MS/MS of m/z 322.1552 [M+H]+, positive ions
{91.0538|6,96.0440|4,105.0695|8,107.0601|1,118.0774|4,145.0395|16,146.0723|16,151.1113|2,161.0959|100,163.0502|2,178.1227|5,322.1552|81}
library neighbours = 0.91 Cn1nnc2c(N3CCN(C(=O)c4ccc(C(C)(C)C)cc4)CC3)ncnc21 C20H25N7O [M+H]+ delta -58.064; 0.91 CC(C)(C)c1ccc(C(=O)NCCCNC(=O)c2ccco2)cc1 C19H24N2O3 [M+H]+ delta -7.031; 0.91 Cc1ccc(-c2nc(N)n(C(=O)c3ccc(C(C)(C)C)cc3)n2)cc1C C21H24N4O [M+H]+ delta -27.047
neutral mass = 321.1477
candidate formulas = C19H19N3O2 (+0.6 ppm), C11H20F5N3O2 (+1.1 ppm), C9H17F2N9O2 (+1.9 ppm); 17 CHNOPSFCl formulas within 5 ppm
formula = C19H19N3O2
fragments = 178.1227 C11H16NO+; 161.0959 C11H13O+; 145.0395 C8H5N2O+; 118.0774 C9H10+
groups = amide; benzene ring; pyridine
smiles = CC(C)(C)c1ccc(C(=O)Nc2cc(-c3ccccn3)no2)cc1
name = 4-TERT-BUTYL-N-[3-(PYRIDIN-2-YL)-1,2-OXAZOL-5-YL]BENZAMIDE
instrument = Orbitrap ID-X
collision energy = NCE 20/30/60 merged
